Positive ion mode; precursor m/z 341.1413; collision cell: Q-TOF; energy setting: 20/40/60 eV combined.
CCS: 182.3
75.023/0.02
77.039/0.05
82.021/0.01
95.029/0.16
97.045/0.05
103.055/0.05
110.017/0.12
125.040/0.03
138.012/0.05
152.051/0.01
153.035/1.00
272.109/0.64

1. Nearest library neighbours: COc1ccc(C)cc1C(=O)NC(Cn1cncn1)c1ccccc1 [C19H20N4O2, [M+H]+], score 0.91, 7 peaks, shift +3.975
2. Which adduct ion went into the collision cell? [M+H]+
3. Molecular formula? C18H17FN4O2
4. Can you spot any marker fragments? 77.039 = phenyl
5. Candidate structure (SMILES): COc1ccc(F)cc1C(=O)NC(Cn1cncn1)c1ccccc1
